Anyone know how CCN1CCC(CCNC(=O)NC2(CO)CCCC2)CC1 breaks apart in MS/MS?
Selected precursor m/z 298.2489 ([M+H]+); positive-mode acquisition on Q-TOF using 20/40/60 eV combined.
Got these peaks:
81.070	66
82.067	20
84.081	46
112.112	80
140.144	589
157.170	66
183.150	999
298.250	505
